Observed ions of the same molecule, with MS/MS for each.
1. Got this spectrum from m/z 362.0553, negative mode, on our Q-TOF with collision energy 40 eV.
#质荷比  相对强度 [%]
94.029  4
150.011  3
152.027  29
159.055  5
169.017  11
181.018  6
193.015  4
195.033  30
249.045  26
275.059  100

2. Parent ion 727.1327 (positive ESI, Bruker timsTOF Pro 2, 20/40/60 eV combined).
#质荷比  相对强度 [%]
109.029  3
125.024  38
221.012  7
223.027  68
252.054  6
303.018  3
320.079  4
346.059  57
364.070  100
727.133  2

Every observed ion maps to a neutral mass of 363.0626 from 362.0553 as [M-H]-, 363.0627 from 727.1327 as [2M+H]+.
Formula	C16H14ClN3O5
Fragments	from the [M-H]- precursor, 275.059 C14H12ClN2O2-, 249.045 C12H10ClN2O2-, 195.033 C9H8ClN2O-, 169.017 C7H6ClN2O-, 152.027 C8H7ClN-
Smiles	O=C(NCc1ccc(C(=O)O)o1)c1ccc(Cl)c(N2CCNC2=O)c1
